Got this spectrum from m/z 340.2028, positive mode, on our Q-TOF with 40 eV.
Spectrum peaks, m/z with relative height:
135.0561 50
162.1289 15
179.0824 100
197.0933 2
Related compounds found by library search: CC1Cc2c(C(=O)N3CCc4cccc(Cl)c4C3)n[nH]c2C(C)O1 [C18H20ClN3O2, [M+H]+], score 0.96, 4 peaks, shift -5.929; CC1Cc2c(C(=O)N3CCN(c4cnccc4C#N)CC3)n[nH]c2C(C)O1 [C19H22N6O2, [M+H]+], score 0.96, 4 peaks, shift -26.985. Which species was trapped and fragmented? [M+H]+. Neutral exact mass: 339.1947. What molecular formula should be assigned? C20H25N3O2. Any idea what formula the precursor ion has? C20H26N3O2+. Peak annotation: 179.0824 C9H11N2O2+, 162.1289 C11H16N+, 135.0561 C7H7N2O+. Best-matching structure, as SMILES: CC1Cc2c(C(=O)N3CCC(c4ccccc4)CC3)n[nH]c2C(C)O1.
